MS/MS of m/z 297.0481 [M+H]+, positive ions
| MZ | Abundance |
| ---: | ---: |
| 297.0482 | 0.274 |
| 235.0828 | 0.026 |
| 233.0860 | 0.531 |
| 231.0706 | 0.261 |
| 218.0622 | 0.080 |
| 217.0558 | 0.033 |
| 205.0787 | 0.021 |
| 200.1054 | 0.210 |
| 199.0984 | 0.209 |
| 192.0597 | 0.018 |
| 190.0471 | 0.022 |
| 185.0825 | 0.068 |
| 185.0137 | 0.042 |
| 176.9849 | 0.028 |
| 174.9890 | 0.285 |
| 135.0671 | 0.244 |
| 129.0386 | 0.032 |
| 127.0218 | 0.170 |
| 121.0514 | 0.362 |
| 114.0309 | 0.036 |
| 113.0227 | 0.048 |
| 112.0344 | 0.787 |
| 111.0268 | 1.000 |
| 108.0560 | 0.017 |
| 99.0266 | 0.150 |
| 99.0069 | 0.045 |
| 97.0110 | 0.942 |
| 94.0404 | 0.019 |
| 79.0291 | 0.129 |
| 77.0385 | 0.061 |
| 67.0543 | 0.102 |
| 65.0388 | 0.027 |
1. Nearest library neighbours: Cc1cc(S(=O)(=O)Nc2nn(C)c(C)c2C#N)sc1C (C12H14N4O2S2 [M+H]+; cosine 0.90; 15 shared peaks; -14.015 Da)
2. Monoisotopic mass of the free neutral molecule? 296.0402
3. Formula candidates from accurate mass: C7H15ClF2N2O4S (-0.3 ppm), C11H12N4O2S2 (+2.2 ppm), C15H11ClF2O2 (-2.5 ppm), C10H8F4N2O4 (-4.0 ppm), C5H12ClF3N6OS (-8.7 ppm); 70 CHNOPSFCl formulas within 10 ppm
4. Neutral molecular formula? C11H12N4O2S2
5. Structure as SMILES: Cc1cc(S(=O)(=O)Nc2nn(C)cc2C#N)sc1C
6. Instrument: Bruker timsTOF Pro 2
7. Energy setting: stepped 20/40/60 eV
8. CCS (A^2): 169.1
